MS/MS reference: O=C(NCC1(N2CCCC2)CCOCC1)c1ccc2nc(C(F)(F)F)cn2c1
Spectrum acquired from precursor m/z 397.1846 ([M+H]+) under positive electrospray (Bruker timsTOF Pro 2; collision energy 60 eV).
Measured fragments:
* 213.028 = 100 [C9H4F3N2O+]
* 185.033 = 73 [C8H4F3N2+]
* 97.065 = 9 [C6H9O+]
* 72.082 = 7 [C4H10N+]
* 165.027 = 5
CCS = 197.7
